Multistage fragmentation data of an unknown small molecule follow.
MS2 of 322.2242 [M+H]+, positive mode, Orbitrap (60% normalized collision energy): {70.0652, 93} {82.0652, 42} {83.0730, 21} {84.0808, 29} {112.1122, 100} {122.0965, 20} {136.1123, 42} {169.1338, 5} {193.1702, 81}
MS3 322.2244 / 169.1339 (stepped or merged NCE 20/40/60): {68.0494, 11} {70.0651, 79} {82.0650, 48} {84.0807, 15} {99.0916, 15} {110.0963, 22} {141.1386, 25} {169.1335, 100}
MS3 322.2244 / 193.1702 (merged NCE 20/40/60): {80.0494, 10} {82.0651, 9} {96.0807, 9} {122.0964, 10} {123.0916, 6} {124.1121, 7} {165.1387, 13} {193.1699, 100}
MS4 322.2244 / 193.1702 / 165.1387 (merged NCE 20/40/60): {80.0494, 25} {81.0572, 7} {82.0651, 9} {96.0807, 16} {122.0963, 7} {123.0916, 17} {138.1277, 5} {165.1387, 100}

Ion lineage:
C16H28N5O2+, minus C7H11N3O gives C9H17N2O+
C16H28N5O2+, minus C4H7N3O2 gives C12H21N2+, minus C2H4 gives C10H17N2+
formula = C16H27N5O2
smiles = CC(C)N1CCCC(N2CCCC(n3cc(CO)nn3)C2)C1=O
